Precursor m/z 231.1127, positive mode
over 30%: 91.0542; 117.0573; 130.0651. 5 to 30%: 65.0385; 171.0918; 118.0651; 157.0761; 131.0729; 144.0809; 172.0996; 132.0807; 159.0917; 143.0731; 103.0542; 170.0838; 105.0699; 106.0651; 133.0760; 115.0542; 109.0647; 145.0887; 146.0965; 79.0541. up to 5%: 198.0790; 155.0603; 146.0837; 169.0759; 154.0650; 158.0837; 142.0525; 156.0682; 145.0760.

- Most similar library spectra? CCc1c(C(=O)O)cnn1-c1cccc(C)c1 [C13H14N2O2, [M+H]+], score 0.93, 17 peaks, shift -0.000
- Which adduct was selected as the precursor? [M+H]+
- So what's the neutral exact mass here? 230.1055
- Molecular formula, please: C13H14N2O2
- Assign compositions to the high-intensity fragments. 171.0918 C11H11N2+; 157.0761 C10H9N2+; 91.0542 C7H7+
- Top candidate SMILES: CCc1c(C(=O)O)cnn1-c1ccccc1C
- Instrument: Orbitrap ID-X
- Energy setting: 60% (normalized)
